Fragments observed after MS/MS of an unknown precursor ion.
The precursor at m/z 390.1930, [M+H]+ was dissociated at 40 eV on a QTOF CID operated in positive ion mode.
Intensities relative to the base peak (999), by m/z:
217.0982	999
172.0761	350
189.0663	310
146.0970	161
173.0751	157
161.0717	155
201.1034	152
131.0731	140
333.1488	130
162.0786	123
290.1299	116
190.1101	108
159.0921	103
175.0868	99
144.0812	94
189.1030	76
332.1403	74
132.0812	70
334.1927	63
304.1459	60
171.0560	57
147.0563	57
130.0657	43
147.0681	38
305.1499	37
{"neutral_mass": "389.1852", "precursor_ion": "C22H24N5O2+", "formula": "C22H23N5O2", "rdbe": "14", "smiles": "C1CC(=O)N(CC)c2ccc(NC(=O)c3nnn(-c4ccc(C)cc4)c3C)cc21", "name": "N-(1-ethyl-2-oxo-1,2,3,4-tetrahydroquinolin-6-yl)-5-methyl-1-(4-methylphenyl)-1H-1,2,3-triazole-4-carboxamide"}
